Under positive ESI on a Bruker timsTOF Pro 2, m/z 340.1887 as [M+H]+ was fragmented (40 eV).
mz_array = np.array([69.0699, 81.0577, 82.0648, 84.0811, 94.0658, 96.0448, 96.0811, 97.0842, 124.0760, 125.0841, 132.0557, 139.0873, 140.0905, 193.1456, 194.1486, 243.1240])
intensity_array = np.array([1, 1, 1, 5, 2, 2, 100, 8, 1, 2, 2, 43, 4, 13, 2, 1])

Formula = C17H21N7O
Rdbe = 11
Groups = tertiary amine, pyridine, pyrrolidine
Smiles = Cc1nc(C)n(CC2CCCN2Cc2nc(-c3ccccn3)no2)n1
